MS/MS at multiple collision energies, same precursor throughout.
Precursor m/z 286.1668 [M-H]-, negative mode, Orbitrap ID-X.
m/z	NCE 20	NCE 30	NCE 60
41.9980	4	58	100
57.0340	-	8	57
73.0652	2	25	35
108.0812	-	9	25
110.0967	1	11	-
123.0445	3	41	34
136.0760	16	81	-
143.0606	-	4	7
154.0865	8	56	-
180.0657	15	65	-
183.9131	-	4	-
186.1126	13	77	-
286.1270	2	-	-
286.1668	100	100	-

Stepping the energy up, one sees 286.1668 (C14H24NO5-) lose its lead to 41.9980 (CNO-).
1. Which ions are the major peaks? 186.1126 C9H16NO3-, 180.0657 C9H10NO3-, 154.0865 C8H12NO2-, 136.0760 C8H10NO-, 123.0445 C7H7O2-, 110.0967 C7H12N-, 108.0812 C7H10N-, 73.0652 C4H9O-
2. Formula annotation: C14H25NO5
3. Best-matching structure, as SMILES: COC(C(C)C(=O)O)C1CCCN1C(=O)OC(C)(C)C
